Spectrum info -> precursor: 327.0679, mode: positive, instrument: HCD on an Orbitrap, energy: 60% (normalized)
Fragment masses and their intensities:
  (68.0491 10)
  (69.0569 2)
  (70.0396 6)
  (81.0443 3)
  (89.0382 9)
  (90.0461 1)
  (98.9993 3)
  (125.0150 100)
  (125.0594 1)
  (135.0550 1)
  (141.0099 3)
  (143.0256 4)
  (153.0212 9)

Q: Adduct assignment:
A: [M+H]+
Q: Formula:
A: C13H15ClN4O2S
Q: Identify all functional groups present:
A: sulfonamide, benzene ring, pyrrolidine, aryl chloride
Q: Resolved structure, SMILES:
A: c1c(Cl)ccc(C)c1S(=O)(=O)N1CCC(n2ccnn2)C1
